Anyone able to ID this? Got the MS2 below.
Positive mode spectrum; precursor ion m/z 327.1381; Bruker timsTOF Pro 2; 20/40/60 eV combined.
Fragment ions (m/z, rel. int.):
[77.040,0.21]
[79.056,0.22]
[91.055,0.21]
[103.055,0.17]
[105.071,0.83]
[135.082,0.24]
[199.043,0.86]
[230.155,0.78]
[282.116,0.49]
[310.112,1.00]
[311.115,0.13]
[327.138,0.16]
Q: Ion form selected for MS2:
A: [M+H]+
Q: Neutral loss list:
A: H3N (ammonia) to 310.112; CH3NO (formamide (or NH3 + CO)) to 282.116
Q: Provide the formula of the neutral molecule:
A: C15H22N2O4S
Q: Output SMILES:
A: N1(S(=O)(=O)c2cc(C)c(OC)c(C)c2)CC(C)C(C(N)=O)C1
